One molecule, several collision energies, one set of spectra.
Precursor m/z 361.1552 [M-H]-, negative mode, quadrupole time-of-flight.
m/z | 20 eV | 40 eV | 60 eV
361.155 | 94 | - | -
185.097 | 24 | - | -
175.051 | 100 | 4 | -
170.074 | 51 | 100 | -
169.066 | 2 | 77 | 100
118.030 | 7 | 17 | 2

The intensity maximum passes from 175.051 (C9H7N2O2-) at low energy to 169.066 (C12H9O-) at high energy.
- What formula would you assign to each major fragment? 185.097 C13H13O-, 175.051 C9H7N2O2-, 170.074 C12H10O-, 169.066 C12H9O-, 118.030 C7H4NO-
- Chemical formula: C22H22N2O3
- What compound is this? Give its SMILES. CNC(=O)c1ccc(NC(=O)C(C)c2ccc3cc(OC)ccc3c2)cc1
- Name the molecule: 4-[2-(6-methoxynaphthalen-2-yl)propanamido]-N-methylbenzamide
